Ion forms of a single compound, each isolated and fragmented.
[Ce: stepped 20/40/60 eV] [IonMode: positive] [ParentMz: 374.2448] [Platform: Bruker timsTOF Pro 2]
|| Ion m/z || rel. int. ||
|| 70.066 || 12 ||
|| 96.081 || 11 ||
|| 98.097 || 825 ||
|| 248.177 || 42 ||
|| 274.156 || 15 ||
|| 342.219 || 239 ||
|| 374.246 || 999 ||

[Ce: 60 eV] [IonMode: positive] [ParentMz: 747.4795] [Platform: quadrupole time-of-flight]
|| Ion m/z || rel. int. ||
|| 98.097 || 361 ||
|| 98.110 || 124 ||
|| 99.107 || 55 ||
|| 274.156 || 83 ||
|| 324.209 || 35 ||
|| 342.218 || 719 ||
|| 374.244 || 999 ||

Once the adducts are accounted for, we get 373.2375 from 374.2448 as [M+H]+; 373.2361 from 747.4795 as [2M+H]+.
{"formula": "C21H31N3O3", "fragments": "from the [2M+H]+ precursor, 374.244 C21H32N3O3+, 342.218 C20H28N3O2+, 324.209 C20H26N3O+, 274.156 C15H20N3O2+, 98.097 C6H12N+", "smiles": "COC1(CC(=O)Nc2ccc(C)c(NC(=O)CN3CCCCC3)c2)CCC1", "name": "2-(1-methoxycyclobutyl)-N-{4-methyl-3-[2-(piperidin-1-yl)acetamido]phenyl}acetamide"}
